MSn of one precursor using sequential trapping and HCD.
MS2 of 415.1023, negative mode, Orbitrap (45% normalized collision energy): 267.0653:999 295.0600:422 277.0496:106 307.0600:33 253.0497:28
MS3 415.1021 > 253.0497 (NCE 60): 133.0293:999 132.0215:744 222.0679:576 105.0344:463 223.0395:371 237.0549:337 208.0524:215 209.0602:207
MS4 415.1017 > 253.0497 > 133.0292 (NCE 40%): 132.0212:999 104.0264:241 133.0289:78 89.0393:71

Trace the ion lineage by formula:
C21H19O9- -(C6H10O5)-> C15H9O4- -(C7H4O2)-> C8H5O2-
ADDUCT	[M-H]-
FORMULA	C21H20O9
CLASS	Phenylpropanoids and polyketides > Isoflavonoids > Isoflavonoid C-glycosides
SMILES	O=c1c(-c2ccc(O)cc2)coc2c(C3OC(CO)C(O)C(O)C3O)c(O)ccc12
NAME	Puerarin
REPORTED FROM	Pueraria montana, Pueraria tuberosa and 2 more
